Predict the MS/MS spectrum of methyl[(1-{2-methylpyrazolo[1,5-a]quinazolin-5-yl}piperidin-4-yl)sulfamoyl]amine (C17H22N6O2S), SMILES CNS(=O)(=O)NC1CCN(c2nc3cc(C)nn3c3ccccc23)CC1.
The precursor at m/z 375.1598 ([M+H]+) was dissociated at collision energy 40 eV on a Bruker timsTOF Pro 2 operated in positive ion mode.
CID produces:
```text
> 182.0721 (6)
> 184.0873 (12)
> 198.1021 (10)
> 199.0986 (14)
> 210.1007 (9)
> 211.0990 (48)
> 212.1139 (19)
> 223.0987 (8)
> 224.0987 (11)
> 225.1137 (43)
> 235.0989 (14)
> 236.1138 (6)
> 237.1141 (17)
> 251.1298 (27)
> 252.1256 (62)
> 253.1424 (50)
> 265.1453 (9)
> 280.1565 (10)
> 282.1721 (16)
> 344.1185 (100)
```
